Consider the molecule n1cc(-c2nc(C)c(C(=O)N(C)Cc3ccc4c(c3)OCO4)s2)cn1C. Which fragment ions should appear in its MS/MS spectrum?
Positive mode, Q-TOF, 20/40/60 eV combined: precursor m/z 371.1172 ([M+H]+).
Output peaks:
strong (>30%): 125.0172 [C5H5N2S+] 135.0444 [C8H7O2+] 371.1188 [C18H19N4O3S+]
medium (5-30%): 108.0561 178.0437 [C8H8N3S+] 179.0513 206.0387 [C9H8N3OS+] 235.0653 [C10H11N4OS+]
weak (<5%): 77.0391 [C6H5+] 105.0339 [C7H5O+] 237.0804 [C10H13N4OS+]
CCS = 189.3
